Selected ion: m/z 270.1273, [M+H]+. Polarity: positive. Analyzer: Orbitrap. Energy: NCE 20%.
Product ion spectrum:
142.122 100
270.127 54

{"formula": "C12H19N3O2S", "fragments": "142.122 C8H16NO+", "smiles": "C1CN(C(C)C(=O)Nc2nccs2)CCC1CO"}
